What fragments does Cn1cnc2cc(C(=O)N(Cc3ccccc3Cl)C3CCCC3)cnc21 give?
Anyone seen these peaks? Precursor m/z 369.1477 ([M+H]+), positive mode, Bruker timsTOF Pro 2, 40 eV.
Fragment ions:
84.081	8	C5H10N+
125.016	15	C7H6Cl+
133.064	36
159.067	9	C8H7N4+
160.051	10	C8H6N3O+
162.067	34	C8H8N3O+
189.078	6
201.077	8	C10H9N4O+
208.089	4	C12H15ClN+
215.093	11	C11H11N4O+
243.124	4	C13H15N4O+
301.086	100	C15H14ClN4O+
369.148	33	C20H22ClN4O+
CCS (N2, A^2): 190.7
